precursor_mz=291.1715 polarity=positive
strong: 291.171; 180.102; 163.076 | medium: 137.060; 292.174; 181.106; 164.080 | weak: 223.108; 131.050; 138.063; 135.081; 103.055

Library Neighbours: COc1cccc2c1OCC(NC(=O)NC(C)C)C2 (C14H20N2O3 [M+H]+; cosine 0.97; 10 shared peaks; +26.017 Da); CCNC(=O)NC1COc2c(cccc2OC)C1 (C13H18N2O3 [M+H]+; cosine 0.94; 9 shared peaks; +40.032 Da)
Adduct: [M+H]+
Formula: C16H22N2O3
Rdbe: 7
Smiles: COc1cccc2c1OCC(NC(=O)NC1CCCC1)C2
Name: 3-cyclopentyl-1-(8-methoxy-3,4-dihydro-2H-1-benzopyran-3-yl)urea
Instrument: Bruker timsTOF Pro 2
Collision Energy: 20 eV
Ccs: 170.9
